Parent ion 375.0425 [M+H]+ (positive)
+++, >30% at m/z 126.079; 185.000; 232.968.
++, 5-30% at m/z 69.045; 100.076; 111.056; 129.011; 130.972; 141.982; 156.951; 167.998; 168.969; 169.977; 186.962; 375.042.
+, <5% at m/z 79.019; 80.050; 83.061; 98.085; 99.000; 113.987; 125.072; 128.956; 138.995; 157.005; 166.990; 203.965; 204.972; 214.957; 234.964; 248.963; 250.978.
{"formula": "C14H15ClN2O6S", "fragments": "232.968 C8H6ClO4S+; 185.000 C8H6ClO3+; 126.079 C6H10N2O+", "name": "5-chloro-4-[(5-ethyl-3-methyl-1,2-oxazol-4-yl)sulfamoyl]-2-methoxybenzoic acid", "smiles": "CCc1onc(C)c1NS(=O)(=O)c1cc(OC)c(C(=O)O)cc1Cl", "instrument": "Bruker timsTOF Pro 2", "collision_energy": "stepped 20/40/60 eV", "ccs": "183.7"}
